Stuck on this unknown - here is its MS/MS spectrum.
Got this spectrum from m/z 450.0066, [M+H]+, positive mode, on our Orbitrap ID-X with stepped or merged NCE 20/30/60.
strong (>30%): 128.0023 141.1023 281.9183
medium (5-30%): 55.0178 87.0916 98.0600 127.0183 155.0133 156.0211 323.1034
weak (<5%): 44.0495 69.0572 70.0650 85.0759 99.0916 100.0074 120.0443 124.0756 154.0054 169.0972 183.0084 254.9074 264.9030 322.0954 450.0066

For [M+H]+ the neutral molecule weighs 450.0066 - 1.0073 = 448.9993.
Allowing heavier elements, C15H17ClIN3O3 fits at -2.2 ppm (RDBE 8).
Fragment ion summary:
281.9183 C7H6ClINO+, loss of C8H12N2O2
156.0211 C7H7ClNO+, loss of C8H11IN2O2
141.1023 C7H13N2O+, loss of C8H5ClINO2
128.0023 C6H5ClO+, loss of C9H13IN3O2
87.0916 C4H11N2+, loss of C11H7ClINO3
Fragment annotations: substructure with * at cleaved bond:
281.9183 *CNc1cc(I)c(Cl)cc1O
156.0211 *CNc1cc(*)c(Cl)cc1O
141.1023 *N1CCN(C(=O)C=C)CC1
128.0023 *c1cc(*)c(Cl)cc1O
Identity: K-Ras(G12C) inhibitor 12, C15H17ClIN3O3, structure C=CC(=O)N1CCN(C(=O)CNc2cc(I)c(Cl)cc2O)CC1.
